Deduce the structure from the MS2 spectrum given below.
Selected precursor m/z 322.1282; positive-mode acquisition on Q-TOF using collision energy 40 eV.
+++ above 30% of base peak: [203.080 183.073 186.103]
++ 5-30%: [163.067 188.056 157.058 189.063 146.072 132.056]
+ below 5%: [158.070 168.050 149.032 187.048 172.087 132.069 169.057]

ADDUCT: [M+H]+
NEUTRAL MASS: 321.1201
PRECURSOR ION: C15H15F3N5+
FORMULA: C15H14F3N5
SMILES: N#Cc1ccnc(N2CCCC(c3ncc(C(F)(F)F)[nH]3)C2)c1
